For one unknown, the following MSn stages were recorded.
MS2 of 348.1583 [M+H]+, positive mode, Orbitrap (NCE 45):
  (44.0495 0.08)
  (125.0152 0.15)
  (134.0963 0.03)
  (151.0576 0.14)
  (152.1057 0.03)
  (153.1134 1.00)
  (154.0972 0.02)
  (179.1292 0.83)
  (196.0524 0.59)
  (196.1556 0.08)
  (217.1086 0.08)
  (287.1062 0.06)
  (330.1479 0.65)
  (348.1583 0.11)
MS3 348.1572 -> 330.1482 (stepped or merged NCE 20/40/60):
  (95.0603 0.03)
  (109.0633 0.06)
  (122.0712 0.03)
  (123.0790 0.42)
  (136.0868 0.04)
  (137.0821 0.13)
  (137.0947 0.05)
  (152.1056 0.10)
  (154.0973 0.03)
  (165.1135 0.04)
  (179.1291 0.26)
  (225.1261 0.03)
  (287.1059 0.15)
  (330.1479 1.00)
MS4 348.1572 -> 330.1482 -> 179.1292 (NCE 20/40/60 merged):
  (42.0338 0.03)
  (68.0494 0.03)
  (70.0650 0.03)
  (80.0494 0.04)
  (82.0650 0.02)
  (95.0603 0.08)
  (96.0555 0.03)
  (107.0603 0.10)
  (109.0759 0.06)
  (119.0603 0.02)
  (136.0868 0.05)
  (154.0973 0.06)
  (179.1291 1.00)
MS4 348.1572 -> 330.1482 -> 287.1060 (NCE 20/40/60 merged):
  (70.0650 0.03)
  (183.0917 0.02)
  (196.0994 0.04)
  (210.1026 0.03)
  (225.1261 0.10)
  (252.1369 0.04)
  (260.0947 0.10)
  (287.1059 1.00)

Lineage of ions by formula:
C17H23ClN5O+ -(H2O)-> C17H21ClN5+ -(C8H6ClN)-> C9H15N4+
C17H23ClN5O+ -(H2O)-> C17H21ClN5+ -(C2H5N)-> C15H16ClN4+
1. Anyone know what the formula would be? C17H22ClN5O
2. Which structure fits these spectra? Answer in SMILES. Cc1cc(N(C)C)nc(NCCNC(=O)Cc2ccc(Cl)cc2)n1
